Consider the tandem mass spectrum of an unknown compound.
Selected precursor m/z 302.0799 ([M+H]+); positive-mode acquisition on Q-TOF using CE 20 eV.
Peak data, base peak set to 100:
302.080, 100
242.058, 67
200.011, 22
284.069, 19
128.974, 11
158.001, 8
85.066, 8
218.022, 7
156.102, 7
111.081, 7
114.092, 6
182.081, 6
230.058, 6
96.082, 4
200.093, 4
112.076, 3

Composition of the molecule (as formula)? C13H16ClNO5
In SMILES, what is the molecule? O=C(O)CCN(CC1CCCO1)C(=O)c1ccc(Cl)o1
